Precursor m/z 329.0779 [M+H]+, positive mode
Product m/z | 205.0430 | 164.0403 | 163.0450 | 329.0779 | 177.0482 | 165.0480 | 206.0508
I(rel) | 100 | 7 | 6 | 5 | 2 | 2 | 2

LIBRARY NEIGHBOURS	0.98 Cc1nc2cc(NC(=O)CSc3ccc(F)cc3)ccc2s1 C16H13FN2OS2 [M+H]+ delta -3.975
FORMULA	C17H16N2OS2
FRAGMENTS	205.0430 C10H9N2OS+, 164.0403 C8H8N2S+, 163.0450 C9H9NS+
SMILES	Cc1ccc(SCC(=O)Nc2ccc3nc(C)sc3c2)cc1
INSTRUMENT	Orbitrap ID-X
COLLISION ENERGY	45% (normalized)
